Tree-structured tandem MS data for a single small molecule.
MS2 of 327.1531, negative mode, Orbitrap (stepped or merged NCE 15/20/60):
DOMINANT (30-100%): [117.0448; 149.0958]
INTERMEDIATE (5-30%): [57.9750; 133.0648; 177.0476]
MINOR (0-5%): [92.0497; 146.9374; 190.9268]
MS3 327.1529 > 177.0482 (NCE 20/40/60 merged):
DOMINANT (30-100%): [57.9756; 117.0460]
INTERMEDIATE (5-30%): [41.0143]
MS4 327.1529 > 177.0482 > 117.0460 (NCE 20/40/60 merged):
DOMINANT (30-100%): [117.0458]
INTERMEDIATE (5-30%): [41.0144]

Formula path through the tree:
C19H23N2OS- -(C10H14O)-> C9H9N2S- -(C2H4S)-> C7H5N2-
What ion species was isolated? [M-H]-. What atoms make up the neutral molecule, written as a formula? C19H24N2OS. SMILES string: c1cc(C(C)(C)C)ccc1OCCNC(=S)Nc1ccccc1.
